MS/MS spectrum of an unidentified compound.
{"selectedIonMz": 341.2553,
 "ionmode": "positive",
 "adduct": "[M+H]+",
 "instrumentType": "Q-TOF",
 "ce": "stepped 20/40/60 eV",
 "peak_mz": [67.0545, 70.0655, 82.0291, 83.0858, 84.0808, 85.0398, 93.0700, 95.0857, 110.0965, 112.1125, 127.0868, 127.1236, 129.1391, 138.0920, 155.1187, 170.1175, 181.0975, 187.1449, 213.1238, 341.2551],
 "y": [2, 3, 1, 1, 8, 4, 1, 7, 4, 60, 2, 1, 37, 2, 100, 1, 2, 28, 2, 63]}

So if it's [M+H]+, the molecule itself is 341.2553 - 1.0073 = 340.2480 Da.
Accurate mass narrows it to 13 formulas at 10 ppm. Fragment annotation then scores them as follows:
C17H32N4O3 +1.7 ppm, 100%
C11H33N8O2P +4.7 ppm, 53%
C10H29FN10O2 +6.2 ppm, 53%
C13H28N10O +9.6 ppm, 89%
The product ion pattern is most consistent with C17H32N4O3 (mass error +1.7 ppm, RDBE 4).
What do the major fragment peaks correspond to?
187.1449 C9H19N2O2+, loss of C8H14N2O
155.1187 C8H15N2O+, loss of C9H18N2O2
129.1391 C7H17N2+, loss of C10H16N2O3
112.1125 C7H14N+, loss of C10H19N3O3
110.0965 C7H12N+, loss of C10H21N3O3
95.0857 C7H11+, loss of C10H22N4O3
84.0808 C5H10N+, loss of C12H23N3O3; tetrahydropyridinium (piperidine type)
Proposed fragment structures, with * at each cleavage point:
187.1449 *NC1CCN(C(=O)CCOC)CC1
155.1187 *C(=O)NCC1CCCCCN1
129.1391 *NCC1CCCCCN1
112.1125 *CC1CCCCCN1
With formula C17H32N4O3, the structure that explains the spectrum is COCCC(=O)N1CCC(NC(=O)NCC2CCCCCN2)CC1.
